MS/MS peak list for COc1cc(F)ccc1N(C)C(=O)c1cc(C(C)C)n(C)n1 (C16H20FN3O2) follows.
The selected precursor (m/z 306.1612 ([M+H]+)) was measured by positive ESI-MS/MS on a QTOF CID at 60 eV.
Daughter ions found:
      idx   peak_mz Rel. Int. assignment
=======================================
        1   68.0497         2
        2   80.0370         3   C4H4N2+
        3   80.0496         4
        4   81.0447        13   C4H5N2+
        5   81.0569         3
        6   82.0649         5
        7   93.0449         9   C5H5N2+
        8   96.0808         2
        9  107.0607        11   C6H7N2+
       10  108.0685        63   C6H8N2+
       11  136.0637        49
       12  151.0873       100
CCS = 166.1
